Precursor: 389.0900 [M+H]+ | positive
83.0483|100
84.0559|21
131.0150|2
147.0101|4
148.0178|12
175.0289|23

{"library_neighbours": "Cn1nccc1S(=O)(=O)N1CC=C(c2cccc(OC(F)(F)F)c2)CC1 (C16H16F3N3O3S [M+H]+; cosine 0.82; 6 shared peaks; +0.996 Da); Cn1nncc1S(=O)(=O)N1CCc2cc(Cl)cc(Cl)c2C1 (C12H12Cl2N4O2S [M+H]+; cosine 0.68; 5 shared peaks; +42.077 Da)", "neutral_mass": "388.0817", "formula": "C15H15F3N4O3S", "fragments": "148.0178 C3H6N3O2S+; 84.0559 C3H6N3+", "smiles": "Cn1nncc1S(=O)(=O)N1CC=C(c2cccc(OC(F)(F)F)c2)CC1", "instrument": "Bruker timsTOF Pro 2", "collision_energy": "60 eV", "ccs": "182.5"}
